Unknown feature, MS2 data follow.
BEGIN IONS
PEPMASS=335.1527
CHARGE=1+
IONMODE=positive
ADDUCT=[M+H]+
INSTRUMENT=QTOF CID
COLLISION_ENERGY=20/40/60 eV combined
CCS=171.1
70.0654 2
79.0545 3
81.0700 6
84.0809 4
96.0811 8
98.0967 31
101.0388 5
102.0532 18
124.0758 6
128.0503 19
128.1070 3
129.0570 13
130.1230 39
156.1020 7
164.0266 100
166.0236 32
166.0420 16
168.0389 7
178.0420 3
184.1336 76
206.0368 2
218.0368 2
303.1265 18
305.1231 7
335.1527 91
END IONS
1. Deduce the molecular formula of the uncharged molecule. C18H23ClN2O2
2. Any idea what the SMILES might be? C(OC)C1CCCN(C(=O)CCn2ccc3cc(Cl)ccc32)C1
3. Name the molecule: 3-(5-chloro-1H-indol-1-yl)-1-[3-(methoxymethyl)piperidin-1-yl]propan-1-one
